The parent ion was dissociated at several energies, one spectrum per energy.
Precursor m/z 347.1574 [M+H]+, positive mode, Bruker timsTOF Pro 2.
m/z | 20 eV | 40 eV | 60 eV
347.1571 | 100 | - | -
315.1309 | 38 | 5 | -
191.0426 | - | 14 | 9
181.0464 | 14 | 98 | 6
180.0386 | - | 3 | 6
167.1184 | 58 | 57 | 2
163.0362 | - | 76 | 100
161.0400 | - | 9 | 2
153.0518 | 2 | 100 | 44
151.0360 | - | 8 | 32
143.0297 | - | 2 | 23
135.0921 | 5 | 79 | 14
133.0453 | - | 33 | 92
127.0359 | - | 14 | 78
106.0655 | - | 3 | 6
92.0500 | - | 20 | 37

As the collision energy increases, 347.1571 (C19H21F2N2O2+) gives way to 163.0362 (C10H5F2+) as the dominant ion.
fragments	315.1309 C18H17F2N2O+; 181.0464 C10H7F2O+; 167.1184 C9H15N2O+; 163.0362 C10H5F2+; 153.0518 C9H7F2+; 151.0360 C9H5F2+; 143.0297 C10H4F+; 135.0921 C8H11N2+
formula	C19H20F2N2O2
smiles	COCCN(Cc1ccccn1)C(=O)C1CC1c1ccc(F)cc1F
